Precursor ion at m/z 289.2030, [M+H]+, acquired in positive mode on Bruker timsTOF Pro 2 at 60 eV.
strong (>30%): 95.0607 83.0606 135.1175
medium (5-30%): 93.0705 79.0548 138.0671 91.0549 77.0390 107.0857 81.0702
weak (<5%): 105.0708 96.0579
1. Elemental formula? C16H24N4O
2. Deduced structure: Cn1cc(CNC(=O)NC23CC4CC(CC(C4)C2)C3)cn1
